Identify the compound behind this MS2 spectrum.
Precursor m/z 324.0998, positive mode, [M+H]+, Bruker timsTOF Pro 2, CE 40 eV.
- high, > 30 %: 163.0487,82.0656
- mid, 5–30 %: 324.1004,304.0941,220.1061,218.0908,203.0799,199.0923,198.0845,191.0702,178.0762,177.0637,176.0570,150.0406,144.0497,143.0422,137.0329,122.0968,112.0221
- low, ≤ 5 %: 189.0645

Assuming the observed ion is [M+H]+, M is 324.0998 - 1.0073 = 323.0925 Da.
formula_candidates=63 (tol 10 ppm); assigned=C12H16F3N3O2S; error=+3.1 ppm; rdbe=5
Interpretation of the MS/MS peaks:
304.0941 C12H16F2N3O2S+, loss of hydrogen fluoride (FH)
177.0637 C7H8F3N2+, loss of C5H9NO2S
163.0487 C6H6F3N2+, loss of C6H11NO2S
137.0329 C4H4F3N2+, loss of C8H13NO2S
82.0656 C5H8N+, loss of C7H9F3N2O2S
Assign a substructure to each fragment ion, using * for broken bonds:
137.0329 *c1ncc(C(F)(F)F)[nH]1
82.0656 *C1CCN(*)CC1
Taken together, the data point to 1-(cyclopropanesulfonyl)-4-[5-(trifluoromethyl)-1H-imidazol-2-yl]piperidine (C12H16F3N3O2S; O=S(=O)(C1CC1)N1CCC(c2ncc(C(F)(F)F)[nH]2)CC1).
